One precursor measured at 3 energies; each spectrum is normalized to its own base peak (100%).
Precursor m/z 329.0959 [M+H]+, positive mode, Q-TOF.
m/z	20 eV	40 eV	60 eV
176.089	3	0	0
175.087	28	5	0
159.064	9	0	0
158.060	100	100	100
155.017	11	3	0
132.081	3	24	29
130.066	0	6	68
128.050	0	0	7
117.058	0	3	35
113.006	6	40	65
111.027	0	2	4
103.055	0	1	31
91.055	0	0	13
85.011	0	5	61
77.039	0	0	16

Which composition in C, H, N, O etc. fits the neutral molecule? C17H16N2O3S
Identify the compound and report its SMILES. Cn1cc(C(=O)NC(CC(=O)O)c2cccs2)c2ccccc21
